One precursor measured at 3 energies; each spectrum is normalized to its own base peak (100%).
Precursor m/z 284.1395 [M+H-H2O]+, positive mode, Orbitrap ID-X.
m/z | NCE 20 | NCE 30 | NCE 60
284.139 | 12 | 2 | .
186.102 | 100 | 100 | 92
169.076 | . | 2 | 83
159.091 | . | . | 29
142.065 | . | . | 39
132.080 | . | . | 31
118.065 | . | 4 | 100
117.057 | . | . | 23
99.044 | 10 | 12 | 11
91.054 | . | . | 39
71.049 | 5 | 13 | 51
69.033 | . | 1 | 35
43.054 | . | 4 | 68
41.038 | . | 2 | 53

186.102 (C11H12N3+) dominates at low energy and 118.065 (C8H8N+) at high energy.
Q: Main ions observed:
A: 186.102 C11H12N3+; 169.076 C11H9N2+; 159.091 C10H11N2+; 142.065 C10H8N+; 132.080 C9H10N+; 118.065 C8H8N+; 117.057 C8H7N+; 99.044 C5H7O2+
Q: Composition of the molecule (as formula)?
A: C16H19N3O3
Q: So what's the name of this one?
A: N-{2-hydroxy-2-[4-(1H-pyrazol-1-yl)phenyl]ethyl}oxolane-3-carboxamide
Q: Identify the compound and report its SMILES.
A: O=C(NCC(O)c1ccc(-n2cccn2)cc1)C1CCOC1
